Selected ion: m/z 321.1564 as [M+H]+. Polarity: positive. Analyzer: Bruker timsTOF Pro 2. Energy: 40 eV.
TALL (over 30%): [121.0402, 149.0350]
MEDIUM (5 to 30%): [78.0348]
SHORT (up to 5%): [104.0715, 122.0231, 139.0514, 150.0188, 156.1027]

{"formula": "C15H20N4O4", "precursor_ion": "C15H21N4O4+", "smiles": "CCN(CC(=O)O)C1CC(NC(=O)c2ccc(C(N)=O)nc2)C1", "name": "2-{[3-(6-carbamoylpyridine-3-amido)cyclobutyl](ethyl)amino}acetic acid"}
